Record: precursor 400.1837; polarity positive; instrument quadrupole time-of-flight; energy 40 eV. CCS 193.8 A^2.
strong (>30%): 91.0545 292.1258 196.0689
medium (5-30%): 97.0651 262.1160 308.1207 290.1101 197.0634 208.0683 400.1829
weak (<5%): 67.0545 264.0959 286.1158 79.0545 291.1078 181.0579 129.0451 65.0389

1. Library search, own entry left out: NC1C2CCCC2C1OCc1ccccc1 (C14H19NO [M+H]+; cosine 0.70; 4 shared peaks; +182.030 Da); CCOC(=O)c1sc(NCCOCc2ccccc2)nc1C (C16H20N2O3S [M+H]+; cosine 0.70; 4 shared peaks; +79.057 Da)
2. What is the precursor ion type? [M+H]+
3. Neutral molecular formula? C22H23F2N3O2
4. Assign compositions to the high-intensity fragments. 292.1258 C15H16F2N3O+, 196.0689 C9H8F2N3+, 91.0545 C7H7+
5. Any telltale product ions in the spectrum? 91.0545 = benzyl/tropylium
6. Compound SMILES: OC1(CN(Cc2ccccc2)c2nc(C(F)F)nc3ccccc23)CCOCC1
